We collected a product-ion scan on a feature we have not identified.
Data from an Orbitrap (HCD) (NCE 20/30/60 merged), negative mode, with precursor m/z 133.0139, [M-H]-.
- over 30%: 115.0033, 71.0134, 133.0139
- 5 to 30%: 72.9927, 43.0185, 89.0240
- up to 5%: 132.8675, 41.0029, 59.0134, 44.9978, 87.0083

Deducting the [M-H]- adduct from the precursor gives 133.0139 + 1.0073 = 134.0212 Da.
At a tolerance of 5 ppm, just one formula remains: C4H6O5, with -2.6 ppm error and an RDBE of 2.
Sub-formulas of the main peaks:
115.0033 C4H3O4-, loss of water (H2O)
89.0240 C3H5O3-, loss of carbon dioxide (CO2)
72.9927 C2HO3-, loss of acetic acid (C2H4O2)
71.0134 C3H3O2-, loss of CH2O3
43.0185 C2H3O-, loss of C2H2O4
41.0029 C2HO-, loss of C2H4O4
Structural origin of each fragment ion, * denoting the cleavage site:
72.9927 *C(O)C(=O)O
Our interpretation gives malic acid (C4H6O5): O=C(O)CC(O)C(=O)O
